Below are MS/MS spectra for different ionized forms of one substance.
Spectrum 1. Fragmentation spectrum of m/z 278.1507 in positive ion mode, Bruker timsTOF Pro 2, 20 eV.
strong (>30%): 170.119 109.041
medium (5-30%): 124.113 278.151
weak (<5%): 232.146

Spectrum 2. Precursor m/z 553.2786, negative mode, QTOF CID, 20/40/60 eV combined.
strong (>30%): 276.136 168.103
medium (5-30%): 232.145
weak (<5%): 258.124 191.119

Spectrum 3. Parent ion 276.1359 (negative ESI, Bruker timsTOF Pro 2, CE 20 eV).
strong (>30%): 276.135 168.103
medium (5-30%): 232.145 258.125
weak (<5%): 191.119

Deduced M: 277.1434 from 278.1507 as [M+H]+, 277.1429 from 553.2786 as [2M-H]-, 277.1432 from 276.1359 as [M-H]-.
Suggest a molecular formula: C14H19N3O3. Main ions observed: from the [M-H]- precursor, 258.125 C14H16N3O2-, 232.145 C13H18N3O-, 168.103 C9H14NO2-. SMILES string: Cc1[nH]ncc1C(=O)N1C(C(=O)O)CC2CCCCC21.
